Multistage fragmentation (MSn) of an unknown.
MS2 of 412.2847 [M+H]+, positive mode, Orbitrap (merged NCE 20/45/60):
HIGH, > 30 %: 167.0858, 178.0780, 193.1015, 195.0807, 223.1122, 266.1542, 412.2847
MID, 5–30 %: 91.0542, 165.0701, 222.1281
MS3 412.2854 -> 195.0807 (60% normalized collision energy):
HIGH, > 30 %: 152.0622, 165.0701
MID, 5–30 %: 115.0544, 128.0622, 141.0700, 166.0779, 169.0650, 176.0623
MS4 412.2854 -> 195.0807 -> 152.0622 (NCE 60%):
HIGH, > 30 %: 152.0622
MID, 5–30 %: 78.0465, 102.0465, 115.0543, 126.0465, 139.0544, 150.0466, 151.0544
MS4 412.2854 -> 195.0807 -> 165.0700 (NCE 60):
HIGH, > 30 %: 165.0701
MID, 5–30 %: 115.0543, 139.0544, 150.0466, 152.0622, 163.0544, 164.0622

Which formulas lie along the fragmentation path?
C26H38NO3+ -(C12H27NO2)-> C14H11O+ -(C2H3O)-> C12H8+
C26H38NO3+ -(C12H27NO2)-> C14H11O+ -(CH2O)-> C13H9+
formula	C26H37NO3
smiles	CC(C)C(=O)Oc1ccc(CO)cc1C(CCN(C(C)C)C(C)C)c1ccccc1
name	Fesoterodine
